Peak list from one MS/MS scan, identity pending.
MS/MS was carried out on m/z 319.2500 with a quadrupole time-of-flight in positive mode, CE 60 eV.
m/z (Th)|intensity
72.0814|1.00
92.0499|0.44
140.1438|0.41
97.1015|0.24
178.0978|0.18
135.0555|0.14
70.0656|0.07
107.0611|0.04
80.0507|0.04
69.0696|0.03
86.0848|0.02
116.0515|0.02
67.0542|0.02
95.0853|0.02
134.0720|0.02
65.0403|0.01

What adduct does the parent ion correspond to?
[M+H]+
Which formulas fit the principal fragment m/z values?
178.0978 C9H12N3O+, 140.1438 C9H18N+, 97.1015 C7H13+, 92.0499 C6H6N+, 72.0814 C4H10N+
Composition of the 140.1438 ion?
C9H18N+
Precursor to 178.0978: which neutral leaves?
C9H19N
From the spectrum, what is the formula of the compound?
C18H30N4O
Any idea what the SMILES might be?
CN(C)CCN(CC1CCCCC1)C(=O)NCc1ccncc1
